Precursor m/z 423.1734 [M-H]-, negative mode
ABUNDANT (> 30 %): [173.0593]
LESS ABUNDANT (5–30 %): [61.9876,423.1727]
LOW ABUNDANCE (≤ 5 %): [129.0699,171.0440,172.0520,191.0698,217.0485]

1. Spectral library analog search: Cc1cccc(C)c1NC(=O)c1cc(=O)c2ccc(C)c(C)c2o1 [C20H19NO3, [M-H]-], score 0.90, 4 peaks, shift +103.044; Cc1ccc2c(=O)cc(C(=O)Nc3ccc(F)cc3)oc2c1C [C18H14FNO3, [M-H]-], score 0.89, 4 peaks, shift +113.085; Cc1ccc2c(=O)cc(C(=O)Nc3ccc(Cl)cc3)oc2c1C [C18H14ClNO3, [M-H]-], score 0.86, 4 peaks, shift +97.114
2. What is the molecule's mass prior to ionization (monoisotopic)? 424.1821
3. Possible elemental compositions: C24H28N2O3S (-3.3 ppm), C17H33F4O3PS (-4.1 ppm), C14H24ClF3N10 (-4.5 ppm); 73 CHNOPSFCl formulas within 5 ppm
4. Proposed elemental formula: C24H28N2O3S
5. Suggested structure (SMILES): Cc1cc(C)c2c(=O)cc(C(=O)NCC(c3cccs3)N3CCCCCC3)oc2c1
6. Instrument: Orbitrap ID-X
7. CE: merged NCE 20/30/60
